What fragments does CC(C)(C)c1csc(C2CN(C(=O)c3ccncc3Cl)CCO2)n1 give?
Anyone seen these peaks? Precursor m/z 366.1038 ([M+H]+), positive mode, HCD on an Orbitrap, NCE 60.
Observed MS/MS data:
45.033 (21.7) <C2H5O+>,
111.995 (33.7) <C5H3ClN+>,
139.006 (66.9) <C6H4ClN2+>,
139.989 (100.0) <C6H3ClNO+>,
155.076 (19.9) <C8H13NS+>,
184.079 (18.5) <C9H14NOS+>,
195.095 (37.9) <C10H15N2S+>,
232.103 (16.6)
